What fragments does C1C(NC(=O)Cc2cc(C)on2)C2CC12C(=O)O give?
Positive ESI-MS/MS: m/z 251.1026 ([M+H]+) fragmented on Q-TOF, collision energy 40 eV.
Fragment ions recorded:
	82.030 (8) = C4H4NO+
	108.081 (2) = C7H10N+
	110.061 (6) = C6H8NO+
	121.077 (3) = C7H9N2+
	140.035 (100) = C6H6NO3+
	158.048 (8) = C9H6N2O+
	163.049 (4) = C8H7N2O2+
	191.082 (15) = C10H11N2O2+
CCS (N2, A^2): 153.1
